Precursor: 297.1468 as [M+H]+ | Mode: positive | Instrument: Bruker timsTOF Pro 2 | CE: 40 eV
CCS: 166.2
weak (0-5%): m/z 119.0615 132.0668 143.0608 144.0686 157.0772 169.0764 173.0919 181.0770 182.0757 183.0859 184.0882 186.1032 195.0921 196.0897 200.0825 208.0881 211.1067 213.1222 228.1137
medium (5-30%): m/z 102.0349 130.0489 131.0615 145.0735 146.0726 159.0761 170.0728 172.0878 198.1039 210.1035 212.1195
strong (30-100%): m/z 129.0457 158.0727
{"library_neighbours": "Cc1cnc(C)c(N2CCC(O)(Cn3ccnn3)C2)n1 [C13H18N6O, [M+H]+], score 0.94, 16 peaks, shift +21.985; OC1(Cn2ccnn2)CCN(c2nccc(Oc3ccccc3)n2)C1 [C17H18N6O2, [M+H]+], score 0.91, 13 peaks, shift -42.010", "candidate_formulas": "C14H20F4O2 (-1.4 ppm), C15H16N6O (+3.3 ppm), C17H22F2S (-5.1 ppm), C19H20O3 (-5.8 ppm), C16H21FO4 (-9.7 ppm); 31 CHNOPSFCl formulas within 10 ppm", "formula": "C15H16N6O", "fragments": "212.1195 C13H14N3+, 210.1035 C13H12N3+, 172.0878 C10H10N3+, 170.0728 C10H8N3+, 158.0727 C9H8N3+, 146.0726 C8H8N3+, 131.0615 C8H7N2+, 129.0457 C8H5N2+", "smiles": "OC1(Cn2ccnn2)CCN(c2cnc3ccccc3n2)C1", "name": "1-(quinoxalin-2-yl)-3-[(1H-1,2,3-triazol-1-yl)methyl]pyrrolidin-3-ol"}
